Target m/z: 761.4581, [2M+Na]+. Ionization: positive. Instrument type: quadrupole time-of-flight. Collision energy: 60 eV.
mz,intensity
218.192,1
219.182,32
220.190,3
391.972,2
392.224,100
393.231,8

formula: C18H29F2N5O
smiles: CC1CCN(CC2CCCN(C(=O)Nc3cnn(CC(F)F)c3)C2)CC1
name: N-[1-(2,2-difluoroethyl)-1H-pyrazol-4-yl]-3-[(4-methylpiperidin-1-yl)methyl]piperidine-1-carboxamide
